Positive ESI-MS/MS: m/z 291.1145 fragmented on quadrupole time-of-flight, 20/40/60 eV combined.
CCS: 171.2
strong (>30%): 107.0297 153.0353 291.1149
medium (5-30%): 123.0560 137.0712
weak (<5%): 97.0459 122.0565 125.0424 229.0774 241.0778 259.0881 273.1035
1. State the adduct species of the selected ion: [M+H]+
2. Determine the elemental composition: C15H15FN2O3
3. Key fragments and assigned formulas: 153.0353 C8H6FO2+; 137.0712 C7H9N2O+; 107.0297 C7H4F+; 97.0459 C6H6F+
4. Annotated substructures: amide; alcohol; methoxy; benzene ring; pyridine; aryl fluoride
5. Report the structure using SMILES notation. COc1ccc(NC(=O)c2ccc(CO)c(F)c2)c(C)n1
